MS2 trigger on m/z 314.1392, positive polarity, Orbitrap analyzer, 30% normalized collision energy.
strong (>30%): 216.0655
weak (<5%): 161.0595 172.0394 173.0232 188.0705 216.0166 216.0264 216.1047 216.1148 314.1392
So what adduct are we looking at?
[M+H]+
Mass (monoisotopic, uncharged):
313.1314
MolecularFormula:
C18H19NO4
Precursor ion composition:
C18H20NO4+
Identify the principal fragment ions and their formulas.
216.0655 C12H10NO3+
SMILES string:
O=C(c1cc(=O)c2ccccc2o1)N1CCOC12CCCCC2
Proposed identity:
2-(1-oxa-4-azaspiro[4.5]dec-4-ylcarbonyl)-4H-chromen-4-one
